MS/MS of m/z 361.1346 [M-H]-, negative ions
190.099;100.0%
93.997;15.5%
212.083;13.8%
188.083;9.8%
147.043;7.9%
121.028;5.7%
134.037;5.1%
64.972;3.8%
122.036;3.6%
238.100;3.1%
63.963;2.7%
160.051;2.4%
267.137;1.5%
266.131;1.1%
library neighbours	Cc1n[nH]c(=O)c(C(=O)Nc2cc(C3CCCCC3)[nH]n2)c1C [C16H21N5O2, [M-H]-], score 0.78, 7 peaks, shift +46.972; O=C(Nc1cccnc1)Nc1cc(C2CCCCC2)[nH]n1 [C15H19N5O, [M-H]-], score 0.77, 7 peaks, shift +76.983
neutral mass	362.1413
candidate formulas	C15H16F2N8O (+1.0 ppm), C17H28ClO4P (+1.4 ppm), C17H22N4O3S (+1.7 ppm), C14H23F5N2OS (-9.0 ppm), C14H23ClF4N2O2 (+9.5 ppm); 92 CHNOPSFCl formulas within 10 ppm
formula	C17H22N4O3S
smiles	CNS(=O)(=O)c1cccc(C(=O)Nc2cc(C3CCCCC3)[nH]n2)c1
name	N-(5-cyclohexyl-1H-pyrazol-3-yl)-3-(methylsulfamoyl)benzamide
instrument	Bruker timsTOF Pro 2
collision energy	60 eV
ccs	196.8
